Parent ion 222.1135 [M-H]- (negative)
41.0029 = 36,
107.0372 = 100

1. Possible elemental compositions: C12H17NO3 (-0.3 ppm), C10H19F2NS (+0.7 ppm), C7H18ClN5O (+3.5 ppm), C6H18N5O2P (+4.3 ppm)
2. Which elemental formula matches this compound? C12H17NO3
3. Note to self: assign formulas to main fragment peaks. 107.0372 C6H5NO-, 41.0029 C2HO-
4. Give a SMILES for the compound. c1cc(NC(=O)CC(C)O)ccc1OCC
5. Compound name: Bucetin
6. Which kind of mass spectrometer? Orbitrap ID-X
7. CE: NCE 60
